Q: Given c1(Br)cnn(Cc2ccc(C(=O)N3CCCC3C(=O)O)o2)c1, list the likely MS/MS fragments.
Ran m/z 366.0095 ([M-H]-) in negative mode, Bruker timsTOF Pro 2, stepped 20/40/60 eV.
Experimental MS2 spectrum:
78.919 / 10 <Br->
144.941 / 100 <C3H2BrN2->
322.020 / 25 <C13H13BrN3O2->
366.009 / 42 <C14H13BrN3O4->
